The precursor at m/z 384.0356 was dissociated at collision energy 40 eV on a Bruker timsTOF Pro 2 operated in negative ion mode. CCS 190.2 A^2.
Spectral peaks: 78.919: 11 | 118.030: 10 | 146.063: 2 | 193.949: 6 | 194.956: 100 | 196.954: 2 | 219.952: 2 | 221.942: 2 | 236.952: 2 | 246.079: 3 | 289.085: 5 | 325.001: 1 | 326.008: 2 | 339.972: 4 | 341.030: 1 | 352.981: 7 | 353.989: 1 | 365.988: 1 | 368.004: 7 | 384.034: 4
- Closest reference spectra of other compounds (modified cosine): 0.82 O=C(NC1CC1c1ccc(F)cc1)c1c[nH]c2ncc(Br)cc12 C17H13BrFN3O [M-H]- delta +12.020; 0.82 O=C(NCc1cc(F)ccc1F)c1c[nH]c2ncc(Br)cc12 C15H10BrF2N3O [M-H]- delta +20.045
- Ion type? [M-H]-
- Empirical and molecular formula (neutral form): C18H16BrN3O2
- Functional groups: amide, methoxy, benzene ring, pyridine, aryl bromide
- Common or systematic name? 5-bromo-N-[1-(4-methoxyphenyl)cyclopropyl]-1H-pyrrolo[2,3-b]pyridine-3-carboxamide
- Molecular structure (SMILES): COc1ccc(C2(NC(=O)c3c[nH]c4ncc(Br)cc34)CC2)cc1
